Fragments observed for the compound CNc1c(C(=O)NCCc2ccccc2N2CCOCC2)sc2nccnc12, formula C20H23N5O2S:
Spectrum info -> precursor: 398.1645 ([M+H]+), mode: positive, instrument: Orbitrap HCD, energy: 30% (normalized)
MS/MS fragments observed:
Large, over 30%:
192.023 [C8H6N3OS+], 233.129 [C13H17N2O2+]
Medium, 5 to 30%:
190.123 [C12H16NO+], 207.149 [C12H19N2O+]
Small, up to 5%:
166.044 [C7H8N3S+]
